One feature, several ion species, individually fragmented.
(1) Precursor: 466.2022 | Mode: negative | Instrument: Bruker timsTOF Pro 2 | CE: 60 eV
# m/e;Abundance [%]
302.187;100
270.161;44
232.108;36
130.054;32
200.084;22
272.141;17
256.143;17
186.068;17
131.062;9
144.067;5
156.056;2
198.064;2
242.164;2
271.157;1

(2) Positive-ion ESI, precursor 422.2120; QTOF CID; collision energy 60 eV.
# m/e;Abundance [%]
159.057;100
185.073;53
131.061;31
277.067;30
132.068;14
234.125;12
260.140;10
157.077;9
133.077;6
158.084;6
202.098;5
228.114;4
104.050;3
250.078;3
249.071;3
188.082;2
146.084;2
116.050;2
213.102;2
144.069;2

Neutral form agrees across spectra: 421.2040 from 466.2022 as [M+HCOO]-, 421.2047 from 422.2120 as [M+H]+.
Formula	C21H31N3O4S
Fragments	from the [M+H]+ precursor, 260.140 C14H18N3O2+; 234.125 C12H16N3O2+; 185.073 C11H9N2O+; 132.068 C8H8N2+; 131.061 C8H7N2+
Smiles	C(CC)(CC)N(CCOC)C(=O)c1ccc2c(c1)nc(C)n2C1CCS(=O)(=O)C1
